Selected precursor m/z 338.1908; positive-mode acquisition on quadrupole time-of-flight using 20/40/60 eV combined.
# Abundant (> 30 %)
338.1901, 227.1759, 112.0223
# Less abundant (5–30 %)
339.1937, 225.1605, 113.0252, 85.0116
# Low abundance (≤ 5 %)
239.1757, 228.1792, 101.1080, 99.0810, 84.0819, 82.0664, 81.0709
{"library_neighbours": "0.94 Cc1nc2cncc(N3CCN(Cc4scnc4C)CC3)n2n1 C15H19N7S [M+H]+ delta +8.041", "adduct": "[M+H]+", "formula": "C17H27N3O2S", "fragments": "227.1759 C12H23N2O2+; 225.1605 C12H21N2O2+; 112.0223 C5H6NS+; 82.0664 C5H8N+; 81.0709 C6H9+", "smiles": "CCC1CCC(C(=O)N(Cc2scnc2C)CC2CCNC2)O1", "name": "5-ethyl-N-[(4-methyl-1,3-thiazol-5-yl)methyl]-N-[(pyrrolidin-3-yl)methyl]oxolane-2-carboxamide"}
